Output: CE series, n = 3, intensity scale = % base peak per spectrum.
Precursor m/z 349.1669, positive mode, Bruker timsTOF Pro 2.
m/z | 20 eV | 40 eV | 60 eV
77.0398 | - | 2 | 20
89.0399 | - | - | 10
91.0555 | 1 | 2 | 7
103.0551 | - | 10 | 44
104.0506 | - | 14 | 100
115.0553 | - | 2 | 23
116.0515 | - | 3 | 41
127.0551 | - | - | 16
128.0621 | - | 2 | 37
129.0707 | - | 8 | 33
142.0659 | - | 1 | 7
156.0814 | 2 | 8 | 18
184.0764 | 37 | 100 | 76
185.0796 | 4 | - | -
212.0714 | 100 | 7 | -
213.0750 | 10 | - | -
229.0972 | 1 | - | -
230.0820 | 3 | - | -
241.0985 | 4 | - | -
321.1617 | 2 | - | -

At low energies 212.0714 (C13H10NO2+) dominates the spectrum; 104.0506 (C7H6N+) does so at high energies.
1. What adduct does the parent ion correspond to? [M+H]+
2. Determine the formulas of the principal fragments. 212.0714 C13H10NO2+, 184.0764 C12H10NO+, 156.0814 C11H10N+, 116.0515 C8H6N+, 104.0506 C7H6N+, 77.0398 C6H5+
3. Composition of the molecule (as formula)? C20H20N4O2
4. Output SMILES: C#CCCC1(CCNC(=O)c2nc(-c3ccccc3)oc2C2CC2)N=N1
